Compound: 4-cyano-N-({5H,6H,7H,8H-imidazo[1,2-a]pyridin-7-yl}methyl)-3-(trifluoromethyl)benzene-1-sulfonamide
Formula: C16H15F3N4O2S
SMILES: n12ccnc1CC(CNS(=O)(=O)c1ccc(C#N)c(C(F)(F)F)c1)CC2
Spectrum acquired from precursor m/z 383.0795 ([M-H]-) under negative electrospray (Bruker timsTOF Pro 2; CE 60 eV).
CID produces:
mz,intensity
186.0177,165
185.0328,999
170.0223,326
158.0212,42
150.0165,52
121.0769,22
80.0383,48
CCS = 184.7
